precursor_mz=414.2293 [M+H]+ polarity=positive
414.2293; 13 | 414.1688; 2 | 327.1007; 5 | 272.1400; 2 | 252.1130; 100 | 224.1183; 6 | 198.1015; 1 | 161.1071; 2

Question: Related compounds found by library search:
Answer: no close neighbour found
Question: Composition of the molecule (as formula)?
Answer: C25H27N5O
Question: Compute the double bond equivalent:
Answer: 15
Question: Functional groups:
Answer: amide, aniline nitrogen, benzene ring, piperazine, pyrrolidine
Question: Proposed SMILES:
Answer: O=C(c1cccc(-c2nccnc2N2CCCC2)c1)N1CCN(c2ccccc2)CC1
Question: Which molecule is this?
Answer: 2-[3-(4-PHENYLPIPERAZINE-1-CARBONYL)PHENYL]-3-(PYRROLIDIN-1-YL)PYRAZINE
Question: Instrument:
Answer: Orbitrap ID-X
Question: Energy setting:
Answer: NCE 30
